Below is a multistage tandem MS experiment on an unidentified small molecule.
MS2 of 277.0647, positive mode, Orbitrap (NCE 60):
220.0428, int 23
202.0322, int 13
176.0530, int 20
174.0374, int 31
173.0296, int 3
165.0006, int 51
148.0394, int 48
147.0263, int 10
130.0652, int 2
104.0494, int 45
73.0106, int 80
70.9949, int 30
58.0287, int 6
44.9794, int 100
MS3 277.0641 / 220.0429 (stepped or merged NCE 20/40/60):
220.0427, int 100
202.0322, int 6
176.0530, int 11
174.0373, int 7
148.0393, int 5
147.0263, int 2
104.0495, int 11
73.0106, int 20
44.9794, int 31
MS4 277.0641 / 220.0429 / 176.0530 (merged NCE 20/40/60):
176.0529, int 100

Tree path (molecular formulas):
C13H13N2O3S+, minus C2H3NO gives C11H10NO2S+, minus CO2 gives C10H10NS+
Adduct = [M+H]+
Formula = C13H12N2O3S
Smiles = CNC(=O)c1sc(-c2cccc(C(=O)O)c2)nc1C
